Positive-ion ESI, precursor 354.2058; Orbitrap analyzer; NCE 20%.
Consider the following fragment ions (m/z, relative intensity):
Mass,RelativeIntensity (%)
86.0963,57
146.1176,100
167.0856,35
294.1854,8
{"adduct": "[M+H]+", "formula": "C22H27NO3", "smiles": "COC(=O)C(CC(C)C)NC(=O)CC(c1ccccc1)c1ccccc1"}
